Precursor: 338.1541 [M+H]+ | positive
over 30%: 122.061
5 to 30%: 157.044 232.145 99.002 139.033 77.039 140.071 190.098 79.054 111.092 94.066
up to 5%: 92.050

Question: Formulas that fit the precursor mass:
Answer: C24H19NO (+0.5 ppm), C16H23N3O3S (+2.4 ppm), C16H20FN3O4 (+9.0 ppm); 47 CHNOPSFCl formulas within 10 ppm
Question: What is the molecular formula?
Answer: C16H23N3O3S
Question: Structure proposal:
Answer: COc1cccc(CS(=O)(=O)c2ncc(C(C)C)n2C(C)C)n1
Question: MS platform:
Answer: Bruker timsTOF Pro 2
Question: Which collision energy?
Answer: 40 eV
Question: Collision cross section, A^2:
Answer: 176.4
